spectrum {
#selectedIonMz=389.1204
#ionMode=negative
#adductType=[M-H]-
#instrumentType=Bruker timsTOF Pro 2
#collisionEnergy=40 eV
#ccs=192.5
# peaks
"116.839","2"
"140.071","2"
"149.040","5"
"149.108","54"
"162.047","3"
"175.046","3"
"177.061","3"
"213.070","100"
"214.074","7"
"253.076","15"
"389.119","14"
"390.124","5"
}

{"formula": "C17H19FN6O2S", "smiles": "CCc1nc(S(=O)(=O)Nc2ncn(-c3ccc(F)cc3)n2)cn1CC1CC1"}
